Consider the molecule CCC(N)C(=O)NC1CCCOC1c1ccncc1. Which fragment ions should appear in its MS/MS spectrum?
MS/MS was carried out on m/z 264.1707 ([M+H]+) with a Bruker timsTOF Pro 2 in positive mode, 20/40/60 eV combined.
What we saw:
peak_mz	INTENSITY	Annotation
79.0414	0.03	C5H5N+
80.0495	0.05	C5H6N+
106.0653	0.20	C7H8N+
134.0605	0.89	C8H8NO+
162.0918	1.00	C10H12NO+
